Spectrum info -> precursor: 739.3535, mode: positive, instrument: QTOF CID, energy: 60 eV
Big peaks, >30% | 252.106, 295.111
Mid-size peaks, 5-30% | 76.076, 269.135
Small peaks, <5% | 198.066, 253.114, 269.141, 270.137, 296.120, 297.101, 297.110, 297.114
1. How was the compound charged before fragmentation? [2M+H]+
2. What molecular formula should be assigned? C17H27N3O4S
3. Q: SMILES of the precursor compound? CCS(=O)(=O)c1ccc(N2CCC(NC(=O)NC(C)CO)CC2)cc1
